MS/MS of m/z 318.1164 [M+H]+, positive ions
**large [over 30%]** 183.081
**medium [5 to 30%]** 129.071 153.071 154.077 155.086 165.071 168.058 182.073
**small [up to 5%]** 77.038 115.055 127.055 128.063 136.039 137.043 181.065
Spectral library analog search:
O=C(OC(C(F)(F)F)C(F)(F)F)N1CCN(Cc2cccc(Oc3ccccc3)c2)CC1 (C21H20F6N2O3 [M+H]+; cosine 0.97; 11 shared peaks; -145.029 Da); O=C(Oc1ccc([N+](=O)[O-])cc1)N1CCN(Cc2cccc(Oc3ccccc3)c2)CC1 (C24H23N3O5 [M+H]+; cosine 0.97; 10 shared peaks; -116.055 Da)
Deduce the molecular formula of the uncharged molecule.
C17H19NO3S
Major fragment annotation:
183.081 C13H11O+, 168.058 C12H8O+, 165.071 C13H9+, 155.086 C12H11+, 153.071 C12H9+
Structure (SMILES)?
O=S1(=O)CCC(NCc2cccc(Oc3ccccc3)c2)C1
Common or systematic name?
3-{[(3-phenoxyphenyl)methyl]amino}-1lambda6-thiolane-1,1-dione
Instrument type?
Bruker timsTOF Pro 2
Energy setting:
40 eV
Collision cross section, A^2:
181.5
